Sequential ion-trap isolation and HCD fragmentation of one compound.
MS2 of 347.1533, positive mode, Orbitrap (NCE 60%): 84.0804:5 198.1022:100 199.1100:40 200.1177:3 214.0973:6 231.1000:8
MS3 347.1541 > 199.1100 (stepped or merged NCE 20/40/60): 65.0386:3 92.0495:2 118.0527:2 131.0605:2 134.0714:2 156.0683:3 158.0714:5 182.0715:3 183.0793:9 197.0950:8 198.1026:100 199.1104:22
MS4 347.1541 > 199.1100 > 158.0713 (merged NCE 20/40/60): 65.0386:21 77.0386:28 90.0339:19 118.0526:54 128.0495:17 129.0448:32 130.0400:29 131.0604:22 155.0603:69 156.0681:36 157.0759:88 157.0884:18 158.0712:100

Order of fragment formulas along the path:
C17H23N4O2S+ -(C5H10NO2S)-> C12H13N3+ -(C3H5)-> C9H8N3+
Adduct	[M+H]+
Formula	C17H22N4O2S
Smiles	Cc1cc(C)nc(Nc2ccc(S(=O)(=O)N3CCCCC3)cc2)n1
